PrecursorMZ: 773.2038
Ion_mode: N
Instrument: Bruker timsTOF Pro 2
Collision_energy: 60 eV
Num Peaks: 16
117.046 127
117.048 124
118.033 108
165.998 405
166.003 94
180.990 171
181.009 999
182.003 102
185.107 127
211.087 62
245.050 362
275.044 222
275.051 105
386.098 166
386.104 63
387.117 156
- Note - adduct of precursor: [2M-H]-
- What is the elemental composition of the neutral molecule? C19H18FN3O3S
- Which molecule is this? 1-(4-cyanobenzenesulfonyl)-N-(4-fluorophenyl)piperidine-4-carboxamide
- Candidate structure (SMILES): N#Cc1ccc(S(=O)(=O)N2CCC(C(=O)Nc3ccc(F)cc3)CC2)cc1
